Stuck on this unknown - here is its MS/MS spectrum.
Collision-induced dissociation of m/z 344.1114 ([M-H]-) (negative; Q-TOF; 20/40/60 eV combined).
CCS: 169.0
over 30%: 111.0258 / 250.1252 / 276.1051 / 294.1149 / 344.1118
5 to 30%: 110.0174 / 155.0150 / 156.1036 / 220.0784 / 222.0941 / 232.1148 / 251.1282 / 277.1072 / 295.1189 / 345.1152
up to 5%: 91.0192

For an [M-H]- ion, the uncharged species has mass 344.1114 + 1.0073 = 345.1187 Da.
Mass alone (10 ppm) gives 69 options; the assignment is C16H18F3NO4, error -0.3 ppm, RDBE 7.
Top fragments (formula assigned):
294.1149 C15H17FNO4-, loss of CF2
250.1252 C14H17FNO2-, loss of C2F2O2
232.1148 C14H15FNO-, loss of C2H2F2O3
156.1036 C8H14NO2-, loss of C8H3F3O2
110.0174 C6H3FO-, loss of C10H14F2NO3
These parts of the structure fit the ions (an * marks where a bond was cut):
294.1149 *Oc1cc(F)ccc1C(=O)N1CCCC(CCC(=O)O)C1
250.1252 *CCC1CCCN(C(=O)c2ccc(F)cc2O*)C1
232.1148 *CCC1CCCN(C(=O)c2ccc(F)cc2*)C1
156.1036 *N1CCCC(CCC(=O)O)C1
Taken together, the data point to 3-{1-[2-(difluoromethoxy)-4-fluorobenzoyl]piperidin-3-yl}propanoic acid (C16H18F3NO4; C1C(CCC(=O)O)CCCN1C(=O)c1ccc(F)cc1OC(F)F).
